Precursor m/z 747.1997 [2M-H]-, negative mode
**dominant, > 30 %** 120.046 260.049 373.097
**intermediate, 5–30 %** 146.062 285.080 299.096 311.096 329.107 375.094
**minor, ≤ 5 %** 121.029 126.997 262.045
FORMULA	C19H19ClN2O4
FRAGMENTS	373.097 C19H18ClN2O4-; 260.049 C14H11ClNO2-; 120.046 C7H6NO-
SMILES	O=C(O)c1cccc(C(=O)NCc2cc(Cl)ccc2N2CCOCC2)c1
INSTRUMENT	Bruker timsTOF Pro 2
COLLISION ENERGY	60 eV
CCS	264.7
